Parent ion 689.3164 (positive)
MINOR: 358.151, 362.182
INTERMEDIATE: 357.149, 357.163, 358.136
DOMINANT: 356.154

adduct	[2M+Na]+
formula	C16H23N5OS
instrument	Bruker timsTOF Pro 2
collision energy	40 eV
ccs	254.2
